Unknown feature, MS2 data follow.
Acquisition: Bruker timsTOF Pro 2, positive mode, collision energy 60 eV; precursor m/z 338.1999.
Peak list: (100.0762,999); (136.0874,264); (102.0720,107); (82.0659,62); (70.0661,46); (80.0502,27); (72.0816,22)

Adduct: [M+H]+
Molecular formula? C16H24FN5O2
Propose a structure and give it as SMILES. C1C(F)CC(C(=O)N2CCOCC2)N1Cc1nnc(C)n1C1CC1
